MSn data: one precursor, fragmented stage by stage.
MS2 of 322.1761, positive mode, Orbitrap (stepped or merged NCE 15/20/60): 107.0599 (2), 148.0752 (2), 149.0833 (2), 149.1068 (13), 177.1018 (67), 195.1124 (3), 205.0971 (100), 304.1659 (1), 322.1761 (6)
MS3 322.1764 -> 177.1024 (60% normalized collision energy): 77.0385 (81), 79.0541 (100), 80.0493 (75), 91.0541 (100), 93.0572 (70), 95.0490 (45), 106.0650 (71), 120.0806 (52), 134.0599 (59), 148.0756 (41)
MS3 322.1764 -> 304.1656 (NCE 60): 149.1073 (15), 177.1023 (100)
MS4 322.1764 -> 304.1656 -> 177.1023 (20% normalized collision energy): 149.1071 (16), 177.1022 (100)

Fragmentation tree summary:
C16H24N3O4+ -(C6H11NO3)-> C10H13N2O+
C16H24N3O4+ -(H2O)-> C16H22N3O3+ -(C6H9NO2)-> C10H13N2O+
- PRECURSOR_TYPE: [M+H]+
- Provide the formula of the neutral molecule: C16H23N3O4
- Structure, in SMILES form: O=C(O)C(NC(=O)Cn1nc2c(cc1=O)CCCCC2)C(C)C
